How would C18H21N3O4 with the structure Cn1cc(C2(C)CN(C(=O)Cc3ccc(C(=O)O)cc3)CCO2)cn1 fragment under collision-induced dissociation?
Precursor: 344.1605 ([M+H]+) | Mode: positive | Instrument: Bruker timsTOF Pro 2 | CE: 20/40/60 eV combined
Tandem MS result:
72.0810  4, 82.0653  11, 83.0608  18, 100.0760  100
107.0491  28, 109.0399  46, 121.0761  4, 135.0443  44
137.0948  4, 139.0869  9, 145.0287  14, 182.1292  11
208.1081  7, 262.1078  71, 326.1507  72, 344.1612  44
